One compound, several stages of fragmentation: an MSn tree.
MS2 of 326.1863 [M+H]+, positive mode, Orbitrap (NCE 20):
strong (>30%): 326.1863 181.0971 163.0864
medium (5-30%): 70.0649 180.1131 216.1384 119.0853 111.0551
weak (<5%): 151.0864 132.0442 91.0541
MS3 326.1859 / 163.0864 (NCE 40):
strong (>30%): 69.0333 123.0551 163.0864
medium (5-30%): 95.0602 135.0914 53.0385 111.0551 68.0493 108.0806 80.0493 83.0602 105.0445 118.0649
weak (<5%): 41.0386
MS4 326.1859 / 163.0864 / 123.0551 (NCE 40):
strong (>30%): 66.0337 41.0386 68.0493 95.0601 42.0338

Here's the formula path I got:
C19H24N3O2+, minus C10H13NO gives C9H11N2O+, minus C3H4 gives C6H7N2O+
Formula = C19H23N3O2
Smiles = c1cccc(C(CC)C(=O)N2CC(Cn3nc(C)ccc3=O)C2)c1
